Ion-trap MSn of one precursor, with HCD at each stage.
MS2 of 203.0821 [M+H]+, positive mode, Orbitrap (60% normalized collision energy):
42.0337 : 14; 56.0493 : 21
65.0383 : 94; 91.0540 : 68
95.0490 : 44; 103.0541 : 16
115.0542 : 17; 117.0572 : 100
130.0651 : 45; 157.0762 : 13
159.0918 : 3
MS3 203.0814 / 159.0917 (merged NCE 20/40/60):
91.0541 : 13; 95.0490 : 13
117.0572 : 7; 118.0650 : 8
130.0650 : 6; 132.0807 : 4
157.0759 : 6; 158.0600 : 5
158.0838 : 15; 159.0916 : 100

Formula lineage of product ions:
C11H11N2O2+, minus CO2 gives C10H11N2+
Formula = C11H10N2O2
Smiles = Cc1cnn(-c2ccc(C(=O)O)cc2)c1
